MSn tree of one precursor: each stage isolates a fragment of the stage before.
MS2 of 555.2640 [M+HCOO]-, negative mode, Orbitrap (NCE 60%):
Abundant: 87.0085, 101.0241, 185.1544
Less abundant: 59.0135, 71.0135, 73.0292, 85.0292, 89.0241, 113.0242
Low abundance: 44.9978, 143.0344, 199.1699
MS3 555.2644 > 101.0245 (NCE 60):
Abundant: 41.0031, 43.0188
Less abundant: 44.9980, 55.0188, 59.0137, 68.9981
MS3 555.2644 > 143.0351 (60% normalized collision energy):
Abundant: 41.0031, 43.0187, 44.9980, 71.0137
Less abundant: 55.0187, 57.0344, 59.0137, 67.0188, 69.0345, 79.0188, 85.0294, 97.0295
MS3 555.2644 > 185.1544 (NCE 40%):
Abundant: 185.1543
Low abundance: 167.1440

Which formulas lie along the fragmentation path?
C24H43O14- -(C20H38O11)-> C4H5O3-
C24H43O14- -(C18H36O10)-> C6H7O4-
C24H43O14- -(C13H22O12)-> C11H21O2-
- Formula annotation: C23H42O12
- Please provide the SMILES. OC1C(OC2OC(CO)C(O)C(O)C2O)OC(COC(=O)CCCCCCCC(C)C)C(O)C1O
